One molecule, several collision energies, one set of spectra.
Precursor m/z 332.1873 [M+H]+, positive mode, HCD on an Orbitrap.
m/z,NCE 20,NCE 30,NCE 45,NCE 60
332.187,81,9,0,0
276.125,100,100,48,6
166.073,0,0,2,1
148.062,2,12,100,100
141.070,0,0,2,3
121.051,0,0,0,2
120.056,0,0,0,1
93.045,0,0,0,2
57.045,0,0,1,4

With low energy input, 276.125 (C16H14N5+) is the prominent product ion; with high energy input, 148.062 (C6H6N5+) is.
What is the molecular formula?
C20H21N5
Report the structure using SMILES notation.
CC(C)(C)n1nc(Cc2cccc3ccccc23)c2c(N)ncnc21
